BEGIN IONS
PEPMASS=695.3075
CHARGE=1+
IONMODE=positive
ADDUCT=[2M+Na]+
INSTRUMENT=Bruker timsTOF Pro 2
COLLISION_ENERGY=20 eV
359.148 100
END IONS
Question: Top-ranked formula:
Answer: C19H20N4O2
